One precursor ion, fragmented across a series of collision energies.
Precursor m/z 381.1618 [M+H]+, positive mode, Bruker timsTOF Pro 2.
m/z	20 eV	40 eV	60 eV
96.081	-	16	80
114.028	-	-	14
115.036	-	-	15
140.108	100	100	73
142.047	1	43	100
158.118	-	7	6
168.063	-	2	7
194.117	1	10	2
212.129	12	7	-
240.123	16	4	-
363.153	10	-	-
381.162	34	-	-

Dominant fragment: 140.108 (C8H14NO+) at low energy, 142.047 (C7H6F2N+) at high energy.
1. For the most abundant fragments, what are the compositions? 240.123 C12H18NO4+; 194.117 C11H16NO2+; 142.047 C7H6F2N+; 140.108 C8H14NO+; 115.036 C6H5F2+; 114.028 C6H4F2+; 96.081 C6H10N+
2. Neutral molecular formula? C19H22F2N2O4
3. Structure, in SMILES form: O=C(O)CCC1CCCN(C(=O)C2CC(=O)N(c3cc(F)cc(F)c3)C2)C1
